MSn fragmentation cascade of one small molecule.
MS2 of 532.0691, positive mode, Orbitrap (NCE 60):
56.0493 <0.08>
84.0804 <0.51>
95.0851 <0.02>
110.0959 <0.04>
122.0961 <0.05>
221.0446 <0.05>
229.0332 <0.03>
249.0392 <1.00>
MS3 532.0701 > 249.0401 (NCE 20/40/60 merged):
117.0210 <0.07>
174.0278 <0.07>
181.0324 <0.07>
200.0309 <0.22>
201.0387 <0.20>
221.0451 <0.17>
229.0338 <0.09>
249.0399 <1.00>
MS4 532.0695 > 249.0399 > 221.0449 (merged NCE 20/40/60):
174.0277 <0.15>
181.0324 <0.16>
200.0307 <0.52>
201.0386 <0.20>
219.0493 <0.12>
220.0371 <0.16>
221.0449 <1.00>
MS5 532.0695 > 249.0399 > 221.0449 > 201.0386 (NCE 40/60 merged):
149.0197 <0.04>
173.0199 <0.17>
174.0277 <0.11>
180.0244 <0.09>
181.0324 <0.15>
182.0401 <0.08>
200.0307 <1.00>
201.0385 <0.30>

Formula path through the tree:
C21H22F3IN3O2+ -(C8H16IN2O)-> C13H6F3NO+ -(CO)-> C12H6F3N+ -(FH)-> C12H5F2N+
ADDUCT: [M+H]+
FORMULA: C21H21F3IN3O2
CLASS: Benzene and substituted derivatives / Benzoic acids and derivatives
NAME: Cobimetinib
SMILES: O=C(c1ccc(F)c(F)c1Nc1ccc(I)cc1F)N1CC(O)(C2CCCCN2)C1
